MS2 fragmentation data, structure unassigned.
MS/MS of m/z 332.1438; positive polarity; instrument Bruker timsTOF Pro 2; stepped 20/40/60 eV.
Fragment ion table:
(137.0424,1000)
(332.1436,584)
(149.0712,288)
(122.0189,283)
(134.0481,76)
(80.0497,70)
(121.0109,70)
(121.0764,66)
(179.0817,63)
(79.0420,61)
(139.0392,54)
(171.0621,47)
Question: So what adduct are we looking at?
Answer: [M+H]+
Question: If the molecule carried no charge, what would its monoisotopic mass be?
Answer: 331.1354
Question: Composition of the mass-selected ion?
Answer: C17H22N3O2S+
Question: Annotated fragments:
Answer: 149.0712 C8H9N2O+, 137.0424 C8H9S+, 122.0189 C7H6S+
Question: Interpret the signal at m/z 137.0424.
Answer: C8H9S+
Question: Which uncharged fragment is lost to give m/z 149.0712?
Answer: C9H13NOS
Question: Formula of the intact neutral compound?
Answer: C17H21N3O2S
Question: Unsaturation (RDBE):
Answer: 9
Question: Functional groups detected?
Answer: amide; thioether; benzene ring; pyrimidine
Question: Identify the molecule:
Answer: 3-(4,6-dimethyl-2-oxo-1,2-dihydropyrimidin-5-yl)-N-{[4-(methylsulfanyl)phenyl]methyl}propanamide
Question: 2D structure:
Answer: CSc1ccc(CNC(=O)CCc2c(C)nc(=O)[nH]c2C)cc1
